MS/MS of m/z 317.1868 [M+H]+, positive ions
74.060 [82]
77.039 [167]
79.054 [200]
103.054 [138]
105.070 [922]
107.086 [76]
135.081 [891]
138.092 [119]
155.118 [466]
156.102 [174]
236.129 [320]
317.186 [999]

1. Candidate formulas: C10H26ClFN6O2 (+1.7 ppm), C18H24N2O3 (+2.6 ppm), C18H24F4 (-6.0 ppm); 24 CHNOPSFCl formulas within 10 ppm
2. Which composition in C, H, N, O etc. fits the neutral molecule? C18H24N2O3
3. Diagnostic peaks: 77.039 = phenyl
4. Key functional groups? amide; methoxy; benzene ring
5. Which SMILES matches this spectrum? COc1ccc(C)cc1CC(=O)N1CC(NC(=O)C2CCC2)C1
6. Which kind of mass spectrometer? Bruker timsTOF Pro 2
7. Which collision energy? 20/40/60 eV combined
8. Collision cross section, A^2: 179.1
